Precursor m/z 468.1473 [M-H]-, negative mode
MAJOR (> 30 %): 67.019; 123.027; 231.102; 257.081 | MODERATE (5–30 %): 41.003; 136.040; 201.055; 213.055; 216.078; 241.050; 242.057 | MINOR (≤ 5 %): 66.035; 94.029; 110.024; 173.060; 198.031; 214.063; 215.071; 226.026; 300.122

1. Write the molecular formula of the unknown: C25H27NO6S
2. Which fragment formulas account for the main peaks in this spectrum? 257.081 C15H13O4-, 231.102 C14H15O3-, 123.027 C7H7S-
3. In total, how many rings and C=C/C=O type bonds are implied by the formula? 13
4. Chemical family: Organic acids and derivatives / Carboxylic acids and derivatives
5. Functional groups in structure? carboxylic acid; amide; methoxy; thioether; benzene ring
6. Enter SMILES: COc1ccc2c(C)c(CCC(=O)NC(CSCc3ccccc3)C(=O)O)c(=O)oc2c1C
7. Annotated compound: EiM07-20368
8. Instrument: Orbitrap ID-X, MSn scans merged into one pseudo-MS2
9. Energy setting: NCE 20/30/40/60 merged
